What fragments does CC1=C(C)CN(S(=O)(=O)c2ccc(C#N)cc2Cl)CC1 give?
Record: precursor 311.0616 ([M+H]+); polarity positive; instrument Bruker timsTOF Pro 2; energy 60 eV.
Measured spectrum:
96.081 5 C6H10N+
99.011 8 C7HN+
100.019 100 C7H2N+
108.984 5 C6H2Cl+
123.996 5
135.996 76 C7H3ClN+
154.006 3
164.002 43
CCS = 167.3
